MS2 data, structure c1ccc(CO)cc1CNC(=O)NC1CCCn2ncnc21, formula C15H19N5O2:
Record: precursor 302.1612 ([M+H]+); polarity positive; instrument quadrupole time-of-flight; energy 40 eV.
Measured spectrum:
S [>30%]: 122.072 [C6H8N3+]
M [5-30%]: 121.065 [C8H9O+]; 139.098 [C6H11N4+]
W [<5%]: 120.081 [C8H10N+]
CCS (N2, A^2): 164.5
